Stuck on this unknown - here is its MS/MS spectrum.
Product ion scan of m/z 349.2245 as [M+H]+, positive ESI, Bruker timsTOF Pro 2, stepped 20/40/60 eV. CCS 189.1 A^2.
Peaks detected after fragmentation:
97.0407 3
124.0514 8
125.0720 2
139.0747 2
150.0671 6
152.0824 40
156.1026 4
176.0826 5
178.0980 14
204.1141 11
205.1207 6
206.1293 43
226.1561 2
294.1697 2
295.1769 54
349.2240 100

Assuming [M+H]+, what neutral mass results? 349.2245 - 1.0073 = 348.2172 Da.
Q: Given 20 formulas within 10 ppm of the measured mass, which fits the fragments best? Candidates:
C16H33N2O4P -1.6 ppm, 96%
C17H33ClN2O3 -2.1 ppm, 93%
C18H28N4O3 +3.1 ppm, 100%
C16H25FN8 -4.0 ppm, 95%
C18H28F4N2 -4.7 ppm, 95%
C18H28N4O3 accounts for the largest share of fragment intensity and is selected (+3.1 ppm, RDBE 7).
Fragment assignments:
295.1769 C14H23N4O3+, loss of C4H6
206.1293 C11H16N3O+, loss of C7H13NO2
204.1141 C11H14N3O+, loss of C7H15NO2
178.0980 C9H12N3O+, loss of C9H17NO2
152.0824 C7H10N3O+, loss of C11H19NO2
150.0671 C7H8N3O+, loss of C11H21NO2
124.0514 C5H6N3O+, loss of C13H23NO2
So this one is 2-(cyclopropylmethoxy)-N-[1-(4-ethyl-3-oxo-3,4-dihydropyrazin-2-yl)piperidin-4-yl]propanamide, C18H28N4O3, with SMILES CCn1ccnc(N2CCC(NC(=O)C(C)OCC3CC3)CC2)c1=O.
Closely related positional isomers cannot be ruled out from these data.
